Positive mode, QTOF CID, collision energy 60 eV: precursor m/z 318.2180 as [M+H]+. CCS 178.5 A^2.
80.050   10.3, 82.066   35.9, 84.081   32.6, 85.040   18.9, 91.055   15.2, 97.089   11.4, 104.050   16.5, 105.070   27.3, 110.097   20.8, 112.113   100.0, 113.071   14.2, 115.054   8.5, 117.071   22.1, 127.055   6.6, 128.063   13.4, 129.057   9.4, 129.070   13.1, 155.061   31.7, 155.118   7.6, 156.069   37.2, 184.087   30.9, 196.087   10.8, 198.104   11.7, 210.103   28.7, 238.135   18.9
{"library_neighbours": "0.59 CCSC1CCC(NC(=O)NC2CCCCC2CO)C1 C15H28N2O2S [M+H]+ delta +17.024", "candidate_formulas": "C11H27N9S (-0.9 ppm), C18H27N3O2 (+1.2 ppm), C8H25F2N9O2 (+2.5 ppm), C13H28ClN7 (+3.9 ppm), C13H27F4N3O (+5.4 ppm); 12 CHNOPSFCl formulas within 10 ppm", "formula": "C18H27N3O2", "diagnostic_ions": "91.055 = benzyl/tropylium", "name": "1-{[(3S)-3,4-dihydro-1H-2-benzopyran-3-yl]methyl}-3-(1-ethyl-4-methylpyrrolidin-3-yl)urea", "smiles": "C1(NC(=O)NCC2Cc3ccccc3CO2)CN(CC)CC1C"}
